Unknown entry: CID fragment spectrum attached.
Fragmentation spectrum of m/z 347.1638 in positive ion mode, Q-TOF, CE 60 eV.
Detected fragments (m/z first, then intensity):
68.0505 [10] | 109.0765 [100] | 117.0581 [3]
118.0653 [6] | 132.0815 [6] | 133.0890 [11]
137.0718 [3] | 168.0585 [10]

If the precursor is [M+H]+, then M = 347.1638 - 1.0073 = 346.1565 Da.
Formula: C18H23ClN4O, +1.4 ppm, RDBE 9 (one of 64 candidates at 10 ppm).
Fragment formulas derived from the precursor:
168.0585 C9H11ClN+, loss of C9H13N3O
133.0890 C9H11N+, loss of C9H13ClN3O
132.0815 C9H10N+, loss of C9H14ClN3O
109.0765 C6H9N2+, loss of C12H15ClN2O
68.0505 C4H6N+, loss of C14H18ClN3O
Identification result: 1-[4-(3-chloro-2-methylphenyl)piperazin-1-yl]-2-(3,5-dimethyl-1H-pyrazol-4-yl)ethan-1-one (C18H23ClN4O) with SMILES Cc1n[nH]c(C)c1CC(=O)N1CCN(c2cccc(Cl)c2C)CC1.
Other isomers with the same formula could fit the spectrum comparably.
